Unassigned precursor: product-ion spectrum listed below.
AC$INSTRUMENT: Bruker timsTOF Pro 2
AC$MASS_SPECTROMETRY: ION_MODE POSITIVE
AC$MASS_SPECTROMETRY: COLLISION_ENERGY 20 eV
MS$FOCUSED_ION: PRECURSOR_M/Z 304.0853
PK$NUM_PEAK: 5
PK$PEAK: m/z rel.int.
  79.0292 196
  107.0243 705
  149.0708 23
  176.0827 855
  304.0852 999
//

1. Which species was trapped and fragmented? [M+H]+
2. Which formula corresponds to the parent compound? C15H14ClN3O2
3. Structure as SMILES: O=C(c1cnccn1)N1CCC(Oc2cccc(Cl)c2)C1
